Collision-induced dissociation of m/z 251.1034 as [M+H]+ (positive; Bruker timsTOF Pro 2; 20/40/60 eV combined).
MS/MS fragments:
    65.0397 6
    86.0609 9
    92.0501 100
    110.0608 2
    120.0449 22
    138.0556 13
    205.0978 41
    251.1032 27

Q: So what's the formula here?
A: C12H14N2O4
Q: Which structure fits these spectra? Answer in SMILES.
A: Cc1cccc(C(=O)N2CCOCC2C(=O)O)n1
